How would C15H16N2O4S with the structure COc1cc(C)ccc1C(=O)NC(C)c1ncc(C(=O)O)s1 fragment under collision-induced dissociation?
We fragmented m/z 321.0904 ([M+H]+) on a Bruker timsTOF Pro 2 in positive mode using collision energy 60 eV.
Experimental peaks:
77.0393	13
78.0469	16
91.0549	100
105.0341	29
106.0417	44
119.0497	11
134.0367	16
149.0601	60
Collision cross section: 175.0
